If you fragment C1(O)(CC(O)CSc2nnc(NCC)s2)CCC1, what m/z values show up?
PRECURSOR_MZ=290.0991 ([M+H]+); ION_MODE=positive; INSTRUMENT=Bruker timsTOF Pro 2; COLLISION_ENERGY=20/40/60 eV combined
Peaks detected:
88.0223 32
91.0551 16
93.0708 14
162.0161 97
204.0265 98
254.0785 100
272.0890 50
290.0999 19
